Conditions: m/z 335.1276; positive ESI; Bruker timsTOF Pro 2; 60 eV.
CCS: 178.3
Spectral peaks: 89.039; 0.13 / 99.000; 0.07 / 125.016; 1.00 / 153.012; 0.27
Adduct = [M+H]+
Formula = C16H19ClN4O2
Smiles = COC1CC(c2nncn2C)N(C(=O)c2cccc(Cl)c2C)C1
Name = 3-[(2S,4R)-1-(3-chloro-2-methylbenzoyl)-4-methoxypyrrolidin-2-yl]-4-methyl-4H-1,2,4-triazole
